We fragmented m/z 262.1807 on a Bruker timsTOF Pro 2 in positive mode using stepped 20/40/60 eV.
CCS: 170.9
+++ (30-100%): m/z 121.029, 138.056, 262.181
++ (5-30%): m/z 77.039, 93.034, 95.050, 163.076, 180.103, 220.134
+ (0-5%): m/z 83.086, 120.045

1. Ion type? [M+H]+
2. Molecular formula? C16H23NO2
3. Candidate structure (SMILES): CC(C)Oc1ccc(C(=O)NC2CCCCC2)cc1
